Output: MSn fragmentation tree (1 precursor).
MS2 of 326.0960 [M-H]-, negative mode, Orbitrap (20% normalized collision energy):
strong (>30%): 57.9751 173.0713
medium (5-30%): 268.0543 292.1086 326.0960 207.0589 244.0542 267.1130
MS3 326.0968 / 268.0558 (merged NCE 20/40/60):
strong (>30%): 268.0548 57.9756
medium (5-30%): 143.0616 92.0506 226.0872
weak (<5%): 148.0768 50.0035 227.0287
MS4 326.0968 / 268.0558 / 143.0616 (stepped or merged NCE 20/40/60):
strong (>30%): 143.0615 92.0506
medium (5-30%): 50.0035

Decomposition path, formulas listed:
C17H16N3O2S-, minus C3H6O gives C14H10N3OS-, minus C5H3NOS gives C9H7N2-
Formula	C17H17N3O2S
Smiles	CC1=C(C(=O)Nc2ccccc2)C(c2ccc(C)o2)NC(=S)N1
